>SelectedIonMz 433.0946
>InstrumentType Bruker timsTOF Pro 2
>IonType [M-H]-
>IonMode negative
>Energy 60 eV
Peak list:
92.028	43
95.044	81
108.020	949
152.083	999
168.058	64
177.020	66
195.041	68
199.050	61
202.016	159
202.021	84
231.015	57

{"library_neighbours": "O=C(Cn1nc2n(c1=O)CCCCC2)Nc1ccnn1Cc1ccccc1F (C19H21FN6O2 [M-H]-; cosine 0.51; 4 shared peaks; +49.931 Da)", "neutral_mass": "434.1025", "formula": "C19H20Cl2N6O2", "fragments": "152.083 C7H10N3O-, 108.020 C4H2N3O-", "smiles": "O=C(Cn1nc2n(c1=O)CCCCC2)Nc1ccnn1Cc1cccc(Cl)c1Cl"}
